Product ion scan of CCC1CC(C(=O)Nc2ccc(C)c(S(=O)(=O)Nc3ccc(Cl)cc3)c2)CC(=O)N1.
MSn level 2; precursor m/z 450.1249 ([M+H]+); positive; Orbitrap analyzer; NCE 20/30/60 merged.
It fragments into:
-----
154.086,100 = C8H12NO2+
127.018,49 = C9H3O+
55.054,26 = C4H7+
83.085,15 = C6H11+
126.091,11 = C7H12NO+
110.060,10 = C6H8NO+
259.145,9
108.080,7 = C7H10N+
58.065,5 = C3H8N+
450.127,5
81.070,4 = C6H9+
136.075,4 = C8H10NO+
-----
